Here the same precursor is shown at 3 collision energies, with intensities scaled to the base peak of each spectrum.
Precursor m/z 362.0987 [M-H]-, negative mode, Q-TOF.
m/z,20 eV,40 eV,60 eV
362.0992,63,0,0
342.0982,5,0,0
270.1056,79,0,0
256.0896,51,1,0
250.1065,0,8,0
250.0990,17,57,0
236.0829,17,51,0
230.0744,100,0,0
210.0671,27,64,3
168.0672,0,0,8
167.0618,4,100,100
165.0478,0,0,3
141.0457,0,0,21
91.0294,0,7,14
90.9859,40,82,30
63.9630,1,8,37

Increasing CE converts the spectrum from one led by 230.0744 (C12H9FN3O-) to one led by 167.0618 (C11H7N2-).
FORMULA: C17H18FN3O3S
SMILES: CC1CN(C(=O)c2cccnc2Nc2ccccc2F)CCS1(=O)=O
NAME: 4-{2-[(2-fluorophenyl)amino]pyridine-3-carbonyl}-2-methyl-1lambda6-thiomorpholine-1,1-dione
